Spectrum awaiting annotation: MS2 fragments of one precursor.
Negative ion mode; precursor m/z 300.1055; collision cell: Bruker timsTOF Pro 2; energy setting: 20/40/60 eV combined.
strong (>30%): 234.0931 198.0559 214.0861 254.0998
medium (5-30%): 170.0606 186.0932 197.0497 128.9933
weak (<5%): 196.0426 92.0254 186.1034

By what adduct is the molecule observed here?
[M+HCOO]-
Which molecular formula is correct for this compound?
C13H15F2NO2
Functional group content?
amide, methoxy, benzene ring
Deduced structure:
COc1cccc(C(=O)NCC2CC(F)(F)C2)c1
Substance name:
N-[(3,3-difluorocyclobutyl)methyl]-3-methoxybenzamide
